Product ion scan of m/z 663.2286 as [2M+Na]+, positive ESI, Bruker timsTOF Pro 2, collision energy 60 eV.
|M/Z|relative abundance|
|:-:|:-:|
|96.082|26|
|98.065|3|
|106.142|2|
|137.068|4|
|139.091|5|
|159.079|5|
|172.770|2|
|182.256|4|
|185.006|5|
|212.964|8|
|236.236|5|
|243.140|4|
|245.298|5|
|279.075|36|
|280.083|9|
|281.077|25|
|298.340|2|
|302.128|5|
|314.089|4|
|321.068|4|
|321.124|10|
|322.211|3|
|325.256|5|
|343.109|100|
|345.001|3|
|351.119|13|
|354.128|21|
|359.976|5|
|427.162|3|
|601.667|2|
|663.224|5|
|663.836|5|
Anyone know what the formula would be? C16H20N2O3S
Can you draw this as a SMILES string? Cc1c(C(=O)OC(C)C)sc2nc3n(c(=O)c12)CCCCC3
